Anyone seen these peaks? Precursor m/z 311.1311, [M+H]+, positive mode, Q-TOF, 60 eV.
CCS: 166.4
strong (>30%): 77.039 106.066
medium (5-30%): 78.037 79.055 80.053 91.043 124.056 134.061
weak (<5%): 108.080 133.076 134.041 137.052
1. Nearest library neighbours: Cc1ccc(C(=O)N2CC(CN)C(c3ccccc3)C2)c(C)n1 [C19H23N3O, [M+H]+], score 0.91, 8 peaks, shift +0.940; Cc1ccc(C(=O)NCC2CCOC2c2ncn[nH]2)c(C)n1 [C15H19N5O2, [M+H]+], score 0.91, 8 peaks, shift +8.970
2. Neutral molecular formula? C17H15FN4O
3. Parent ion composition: C17H16FN4O+
4. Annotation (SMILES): Cc1ccc(C(=O)Nc2ccnn2-c2cccc(F)c2)c(C)n1
